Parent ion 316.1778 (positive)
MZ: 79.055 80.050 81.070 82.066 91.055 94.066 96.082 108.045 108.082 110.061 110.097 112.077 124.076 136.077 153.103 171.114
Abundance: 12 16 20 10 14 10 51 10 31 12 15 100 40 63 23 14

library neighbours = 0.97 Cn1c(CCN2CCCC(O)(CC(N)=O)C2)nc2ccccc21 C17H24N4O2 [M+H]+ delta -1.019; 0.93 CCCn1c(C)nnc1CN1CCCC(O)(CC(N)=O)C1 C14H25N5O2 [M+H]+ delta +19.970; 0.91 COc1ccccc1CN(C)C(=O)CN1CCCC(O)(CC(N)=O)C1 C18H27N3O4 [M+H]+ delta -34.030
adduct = [M+H]+
candidate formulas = C16H21N5O2 (+3.2 ppm), C15H25NO6 (+7.4 ppm), C13H22F5N3 (-9.1 ppm); 23 CHNOPSFCl formulas within 10 ppm
formula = C16H21N5O2
precursor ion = C16H22N5O2+
fragments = 136.077 C8H10NO+; 112.077 C6H10NO+; 96.082 C6H10N+
smiles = NC(=O)CC1(O)CCCN(Cc2nncn2-c2ccccc2)C1
instrument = Bruker timsTOF Pro 2
collision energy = 60 eV
ccs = 173.3
